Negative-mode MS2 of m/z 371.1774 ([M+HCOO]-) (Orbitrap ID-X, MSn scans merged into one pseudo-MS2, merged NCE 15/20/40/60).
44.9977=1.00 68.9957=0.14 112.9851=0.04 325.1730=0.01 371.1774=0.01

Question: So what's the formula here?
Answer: C17H24F2N2O2
Question: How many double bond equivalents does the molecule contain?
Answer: 6
Question: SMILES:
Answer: CCC1(CO)CCN(C(=O)NC(C)c2ccc(F)cc2F)CC1
